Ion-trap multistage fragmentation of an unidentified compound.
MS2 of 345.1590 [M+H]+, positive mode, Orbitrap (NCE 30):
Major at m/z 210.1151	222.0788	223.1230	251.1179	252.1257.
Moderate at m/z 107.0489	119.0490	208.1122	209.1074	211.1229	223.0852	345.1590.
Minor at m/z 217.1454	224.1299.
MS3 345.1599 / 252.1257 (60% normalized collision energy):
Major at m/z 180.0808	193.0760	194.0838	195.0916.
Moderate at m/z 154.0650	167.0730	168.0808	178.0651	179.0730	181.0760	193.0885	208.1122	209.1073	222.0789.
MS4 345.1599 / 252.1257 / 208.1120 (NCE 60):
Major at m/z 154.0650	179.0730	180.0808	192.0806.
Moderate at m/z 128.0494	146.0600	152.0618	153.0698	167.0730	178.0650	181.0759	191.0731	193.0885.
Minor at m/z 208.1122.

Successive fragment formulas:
C22H21N2O2+, minus C6H5O gives C16H16N2O+, minus CH2NO gives C15H14N+
Formula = C22H20N2O2
Smiles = CCn1c2ccccc2c2cc(NC(=O)COc3ccccc3)ccc21
